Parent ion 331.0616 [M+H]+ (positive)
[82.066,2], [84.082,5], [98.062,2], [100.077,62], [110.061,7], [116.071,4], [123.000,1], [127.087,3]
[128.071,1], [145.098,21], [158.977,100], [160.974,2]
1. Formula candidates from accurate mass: C9H12F6O6 (+1.6 ppm), C14H16Cl2N2O3 (+1.6 ppm), C9H18N2O7S2 (-3.7 ppm), C9H14F3N4O2PS (+4.9 ppm), C17H12ClFN2O2 (-8.5 ppm); 104 CHNOPSFCl formulas within 10 ppm
2. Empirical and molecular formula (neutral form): C14H16Cl2N2O3
3. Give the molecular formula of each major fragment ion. 158.977 C7H5Cl2+, 145.098 C6H13N2O2+, 100.077 C5H10NO+
4. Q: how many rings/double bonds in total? 7
5. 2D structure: NC(=O)C1(O)CCCN(C(=O)Cc2ccc(Cl)cc2Cl)C1
6. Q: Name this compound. 1-[2-(2,4-dichlorophenyl)acetyl]-3-hydroxypiperidine-3-carboxamide
7. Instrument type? Bruker timsTOF Pro 2
8. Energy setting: 40 eV
9. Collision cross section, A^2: 171.3
